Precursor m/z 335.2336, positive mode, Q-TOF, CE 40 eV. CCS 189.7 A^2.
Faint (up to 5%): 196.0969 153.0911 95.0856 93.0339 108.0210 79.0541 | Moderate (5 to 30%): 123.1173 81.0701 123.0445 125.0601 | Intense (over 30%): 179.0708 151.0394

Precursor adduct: [M+H]+. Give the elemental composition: C19H30N2O3. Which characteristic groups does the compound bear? amide, methoxy, secondary amine, benzene ring, piperidine. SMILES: c1(OCC)ccc(C(=O)NC2CC(C)(C)NC(C)(C)C2)cc1OC.
